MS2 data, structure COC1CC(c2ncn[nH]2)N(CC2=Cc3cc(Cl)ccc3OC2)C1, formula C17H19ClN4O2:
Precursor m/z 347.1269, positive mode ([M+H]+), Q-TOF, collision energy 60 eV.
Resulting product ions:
179.026 32 / 151.032 7 / 144.057 55 / 125.016 5 / 116.063 100 / 115.055 93
